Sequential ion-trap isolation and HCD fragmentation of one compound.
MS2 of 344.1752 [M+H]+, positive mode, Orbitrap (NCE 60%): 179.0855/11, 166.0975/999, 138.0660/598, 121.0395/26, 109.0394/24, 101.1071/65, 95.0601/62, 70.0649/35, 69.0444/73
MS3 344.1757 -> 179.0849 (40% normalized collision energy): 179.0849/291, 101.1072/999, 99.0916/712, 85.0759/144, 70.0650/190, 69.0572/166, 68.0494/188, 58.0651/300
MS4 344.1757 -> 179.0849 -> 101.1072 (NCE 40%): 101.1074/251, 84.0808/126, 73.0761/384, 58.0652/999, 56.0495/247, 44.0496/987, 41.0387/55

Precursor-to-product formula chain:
C14H26N5O3S+ -(C8H11N3O)-> C6H15N2O2S+ -(CH2O2S)-> C5H13N2+
{"formula": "C14H25N5O3S", "smiles": "CCn1nc(C)c(NC(=O)N2CCCN(S(C)(=O)=O)CC2)c1C"}
